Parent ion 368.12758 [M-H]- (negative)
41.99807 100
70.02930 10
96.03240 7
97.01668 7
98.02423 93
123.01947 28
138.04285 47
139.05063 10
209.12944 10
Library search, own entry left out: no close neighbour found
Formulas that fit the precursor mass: C10H24N7O4PS (+0.1 ppm), C17H24NO6P (+2.0 ppm), C16H23N3O5S (-2.7 ppm); 43 CHNOPSFCl formulas within 5 ppm
Best-fit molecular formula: C16H23N3O5S
Structure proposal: Cc1noc(C)c1S(=O)(=O)NC(=O)C1CC(=O)N(C2CCCCC2)C1
Which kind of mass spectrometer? Orbitrap ID-X
Energy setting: NCE 60%
